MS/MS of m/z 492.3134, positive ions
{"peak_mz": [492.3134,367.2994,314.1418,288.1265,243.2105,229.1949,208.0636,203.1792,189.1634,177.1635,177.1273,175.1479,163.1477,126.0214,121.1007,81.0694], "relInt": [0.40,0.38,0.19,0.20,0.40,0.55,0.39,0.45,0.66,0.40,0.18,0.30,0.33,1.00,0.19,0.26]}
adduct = [M+H-2H2O]+
candidate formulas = C29H50FNO2S2 (+1.0 ppm), C31H46ClN3O2 (-1.1 ppm), C28H49NO6S (-1.5 ppm), C25H51Cl2N3O4 (+3.0 ppm); 56 CHNOPSFCl formulas within 5 ppm
formula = C28H49NO6S
smiles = CCC1C(O)C2C3CCC(C(C)CCC(=O)NCCS(=O)(=O)O)C3(C)CCC2C2(C)CCC(O)CC12
name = Tauro-Obeticholic acid
instrument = Orbitrap ID-X
collision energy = NCE 30
